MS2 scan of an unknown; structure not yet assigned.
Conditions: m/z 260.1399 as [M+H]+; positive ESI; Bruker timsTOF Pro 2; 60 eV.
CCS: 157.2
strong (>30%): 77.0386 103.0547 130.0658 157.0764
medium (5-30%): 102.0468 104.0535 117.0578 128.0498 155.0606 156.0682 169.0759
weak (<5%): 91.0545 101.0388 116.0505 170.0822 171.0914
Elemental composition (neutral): C14H17N3O2
Output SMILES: COCC(=O)NCc1ccccc1-n1ccnc1C
